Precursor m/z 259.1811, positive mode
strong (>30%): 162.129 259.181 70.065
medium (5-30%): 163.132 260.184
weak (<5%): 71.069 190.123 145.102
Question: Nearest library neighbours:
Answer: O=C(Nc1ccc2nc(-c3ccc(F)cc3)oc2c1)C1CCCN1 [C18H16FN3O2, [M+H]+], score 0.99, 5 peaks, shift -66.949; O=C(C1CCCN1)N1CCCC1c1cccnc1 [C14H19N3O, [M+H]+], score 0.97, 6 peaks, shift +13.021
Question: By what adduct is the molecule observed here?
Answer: [M+H]+
Question: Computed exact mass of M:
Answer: 258.1732
Question: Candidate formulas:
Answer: C13H23FN2O2 (-2.1 ppm), C16H22N2O (+2.4 ppm), C6H20F2N8O (+3.9 ppm), C15H27ClO (-4.7 ppm); 7 CHNOPSFCl formulas within 10 ppm
Question: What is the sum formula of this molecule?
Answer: C16H22N2O
Question: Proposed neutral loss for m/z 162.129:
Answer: C5H7NO
Question: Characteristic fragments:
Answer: 70.065 = pyrrolinium (proline/pyrrolidine immonium)
Question: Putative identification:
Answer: 2-benzyl-1-[(2S)-pyrrolidine-2-carbonyl]pyrrolidine
Question: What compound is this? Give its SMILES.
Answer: O=C(C1CCCN1)N1CCCC1Cc1ccccc1
Question: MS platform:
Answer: Bruker timsTOF Pro 2
Question: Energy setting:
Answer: 20 eV
Question: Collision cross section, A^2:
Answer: 157.9
